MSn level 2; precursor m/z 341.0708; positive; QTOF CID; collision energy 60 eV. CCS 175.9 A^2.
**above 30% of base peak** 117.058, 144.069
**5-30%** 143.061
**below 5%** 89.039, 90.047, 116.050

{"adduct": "[M+H]+", "candidate_formulas": "C10H18Cl2N6OS (-1.4 ppm), C16H12N4O3S (+1.5 ppm), C15H17ClN2O3S (-3.9 ppm), C9H6F6N8 (+4.6 ppm), C16H15ClF2N2S (+6.7 ppm); 119 CHNOPSFCl formulas within 10 ppm", "formula": "C16H12N4O3S", "smiles": "Cc1noc2ncc(S(=O)(=O)Nc3cccc4cccnc34)cc12"}
